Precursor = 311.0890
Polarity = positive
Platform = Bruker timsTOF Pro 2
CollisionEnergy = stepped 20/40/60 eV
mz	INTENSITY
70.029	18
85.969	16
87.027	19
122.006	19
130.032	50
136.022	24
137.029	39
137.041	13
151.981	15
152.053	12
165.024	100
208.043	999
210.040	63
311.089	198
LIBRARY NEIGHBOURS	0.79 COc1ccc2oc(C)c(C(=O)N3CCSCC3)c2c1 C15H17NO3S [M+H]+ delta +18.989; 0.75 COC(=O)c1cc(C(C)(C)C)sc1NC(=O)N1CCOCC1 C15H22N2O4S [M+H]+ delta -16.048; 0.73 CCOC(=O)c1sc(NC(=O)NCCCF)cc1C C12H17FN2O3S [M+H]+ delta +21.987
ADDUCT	[M+H-CH3OH]+
CANDIDATE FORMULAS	C15H22N2O3S2 (+2.2 ppm), C16H10N10 (-3.1 ppm), C9H23N6O2PS2 (+5.2 ppm); 85 CHNOPSFCl formulas within 10 ppm
FORMULA	C15H22N2O3S2
SMILES	COC(=O)c1cc(C(C)(C)C)sc1NC(=O)N1CCSCC1
